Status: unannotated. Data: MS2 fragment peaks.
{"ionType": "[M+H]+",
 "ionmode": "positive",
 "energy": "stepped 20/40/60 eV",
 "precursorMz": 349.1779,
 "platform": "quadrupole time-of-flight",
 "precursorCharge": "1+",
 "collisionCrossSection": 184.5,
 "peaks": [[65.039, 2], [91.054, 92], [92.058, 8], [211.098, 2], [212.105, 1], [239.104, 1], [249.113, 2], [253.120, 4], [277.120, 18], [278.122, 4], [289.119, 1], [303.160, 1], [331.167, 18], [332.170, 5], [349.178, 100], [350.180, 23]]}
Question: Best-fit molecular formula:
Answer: C19H20N6O
Question: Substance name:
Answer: 4-{3-benzyl-3H-[1,2,3]triazolo[4,5-d]pyrimidin-7-yl}-4-azatricyclo[4.2.1.0,3,7]nonan-2-ol
Question: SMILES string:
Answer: c12nnn(Cc3ccccc3)c1ncnc2N1CC2CC3CC2C1C3O
